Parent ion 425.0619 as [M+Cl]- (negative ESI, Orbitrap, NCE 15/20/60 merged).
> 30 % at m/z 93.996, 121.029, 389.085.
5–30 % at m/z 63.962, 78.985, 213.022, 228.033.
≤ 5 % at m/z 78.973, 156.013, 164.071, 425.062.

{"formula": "C15H22N2O6S2", "smiles": "CCOC(=O)c1cccc(S(=O)(=O)N2CCCC(NS(C)(=O)=O)C2)c1"}
